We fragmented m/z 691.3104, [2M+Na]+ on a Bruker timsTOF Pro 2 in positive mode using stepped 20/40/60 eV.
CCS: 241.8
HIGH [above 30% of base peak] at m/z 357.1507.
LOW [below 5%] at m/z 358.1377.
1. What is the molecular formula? C14H21F3N4O2
2. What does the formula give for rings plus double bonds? 5
